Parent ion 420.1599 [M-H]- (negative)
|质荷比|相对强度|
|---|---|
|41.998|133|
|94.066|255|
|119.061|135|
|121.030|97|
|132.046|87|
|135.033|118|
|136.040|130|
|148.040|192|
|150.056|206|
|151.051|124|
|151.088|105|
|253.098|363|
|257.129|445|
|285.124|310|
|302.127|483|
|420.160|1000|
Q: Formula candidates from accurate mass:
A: C20H27N3O5S (+0.1 ppm), C11H29FN7O5PS (-0.2 ppm), C14H30Cl2FN5O4 (+3.1 ppm); 73 CHNOPSFCl formulas within 5 ppm
Q: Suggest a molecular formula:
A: C20H27N3O5S
Q: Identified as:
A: N-[(2,5-DIMETHOXYPHENYL)METHYL]-3,5-DIMETHYL-4-(PYRROLIDINE-1-SULFONYL)-1H-PYRROLE-2-CARBOXAMIDE
Q: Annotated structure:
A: COc1ccc(OC)c(CNC(=O)c2[nH]c(C)c(S(=O)(=O)N3CCCC3)c2C)c1
Q: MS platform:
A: Orbitrap ID-X, MSn scans merged into one pseudo-MS2
Q: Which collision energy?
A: NCE 20/40/45/60 merged
